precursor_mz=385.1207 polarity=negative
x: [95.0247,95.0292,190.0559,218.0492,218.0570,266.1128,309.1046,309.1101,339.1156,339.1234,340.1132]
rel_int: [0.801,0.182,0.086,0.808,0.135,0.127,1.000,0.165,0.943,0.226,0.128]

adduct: [M+HCOO]-
neutral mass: 340.1223
formula: C19H17FN2O3
fragments: 339.1156 C19H16FN2O3-; 309.1046 C18H14FN2O2-; 95.0247 C4H3N2O-
groups: amide, alcohol, benzene ring, aryl fluoride
smiles: O=C(Cc1coc(-c2ccc(F)cc2)n1)NC(CO)c1ccccc1
instrument: Bruker timsTOF Pro 2
collision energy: stepped 20/40/60 eV
ccs: 194.8
